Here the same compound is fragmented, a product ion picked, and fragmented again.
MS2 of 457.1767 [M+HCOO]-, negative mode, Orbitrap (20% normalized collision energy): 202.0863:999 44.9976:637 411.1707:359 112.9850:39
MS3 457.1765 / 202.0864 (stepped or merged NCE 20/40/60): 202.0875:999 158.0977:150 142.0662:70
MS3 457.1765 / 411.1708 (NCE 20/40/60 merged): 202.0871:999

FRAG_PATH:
C27H25N2O5-, minus C15H13NO3 gives C12H12NO2-
C27H25N2O5-, minus CH2O2 gives C26H23N2O3-
- Best-fit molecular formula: C26H24N2O3
- Elucidated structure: O=C1OC2(CCN(C(=O)NC(c3ccccc3)c3ccccc3)CC2)c2ccccc21
